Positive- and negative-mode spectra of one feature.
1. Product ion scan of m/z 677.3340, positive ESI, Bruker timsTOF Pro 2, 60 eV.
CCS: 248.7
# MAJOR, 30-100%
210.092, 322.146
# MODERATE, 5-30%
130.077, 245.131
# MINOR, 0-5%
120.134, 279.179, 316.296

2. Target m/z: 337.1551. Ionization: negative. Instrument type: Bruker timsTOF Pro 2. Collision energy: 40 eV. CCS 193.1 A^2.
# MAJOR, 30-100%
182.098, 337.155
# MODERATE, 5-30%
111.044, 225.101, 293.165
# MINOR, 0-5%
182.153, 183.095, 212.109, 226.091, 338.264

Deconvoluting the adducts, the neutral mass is 338.1634 from 677.3340 as [2M+H]+, 338.1624 from 337.1551 as [M-H]-.
formula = C20H22N2O3
fragments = from the [2M+H]+ precursor, 322.146 C20H20NO3+; 210.092 C14H12NO+
smiles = OC(=O)C1CCC(NC(=O)c2cccc(-c3ccc(CN)cc3)c2)C1
